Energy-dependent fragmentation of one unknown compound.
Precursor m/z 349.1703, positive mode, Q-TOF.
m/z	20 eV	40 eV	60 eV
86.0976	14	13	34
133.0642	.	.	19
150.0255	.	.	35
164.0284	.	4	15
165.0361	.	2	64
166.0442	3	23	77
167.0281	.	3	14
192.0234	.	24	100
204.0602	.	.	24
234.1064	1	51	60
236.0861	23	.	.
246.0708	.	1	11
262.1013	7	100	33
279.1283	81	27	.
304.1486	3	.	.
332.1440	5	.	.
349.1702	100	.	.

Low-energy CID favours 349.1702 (C17H25N4O2S+), whereas high-energy CID favours 192.0234 (C8H6N3OS+).
Q: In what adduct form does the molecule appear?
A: [M+H]+
Q: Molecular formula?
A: C17H24N4O2S
Q: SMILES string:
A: CCCC(=O)Nc1nc2ccc(NC(=O)C(C)(N)CCC)cc2s1
